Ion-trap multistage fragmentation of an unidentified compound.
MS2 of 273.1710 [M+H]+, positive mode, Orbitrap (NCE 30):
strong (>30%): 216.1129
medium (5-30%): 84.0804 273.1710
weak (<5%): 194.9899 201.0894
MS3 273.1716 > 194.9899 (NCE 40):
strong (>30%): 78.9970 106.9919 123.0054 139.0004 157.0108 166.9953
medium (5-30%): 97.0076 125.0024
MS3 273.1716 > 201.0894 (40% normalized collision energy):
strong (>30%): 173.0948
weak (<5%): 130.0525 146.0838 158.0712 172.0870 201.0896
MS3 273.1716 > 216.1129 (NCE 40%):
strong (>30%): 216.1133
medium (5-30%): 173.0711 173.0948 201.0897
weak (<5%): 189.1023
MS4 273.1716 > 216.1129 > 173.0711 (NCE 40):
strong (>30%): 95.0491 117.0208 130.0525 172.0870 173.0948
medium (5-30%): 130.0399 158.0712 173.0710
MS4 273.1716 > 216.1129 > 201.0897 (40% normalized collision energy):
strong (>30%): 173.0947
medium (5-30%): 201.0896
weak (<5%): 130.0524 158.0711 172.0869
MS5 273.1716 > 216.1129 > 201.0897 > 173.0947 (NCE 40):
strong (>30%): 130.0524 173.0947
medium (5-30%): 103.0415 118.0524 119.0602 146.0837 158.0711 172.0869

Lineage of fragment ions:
C15H21N4O+ -(C4H10N)-> C11H11N3O+
C15H21N4O+ -(C3H7N)-> C12H14N3O+ -(C2H5N)-> C10H9N2O+
C15H21N4O+ -(C3H7N)-> C12H14N3O+ -(CH3)-> C11H11N3O+ -(CO)-> C10H11N3+
1. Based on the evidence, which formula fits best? C15H20N4O
2. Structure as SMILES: COc1ccc2nc(N3CCN(C)CC3)c(C)nc2c1
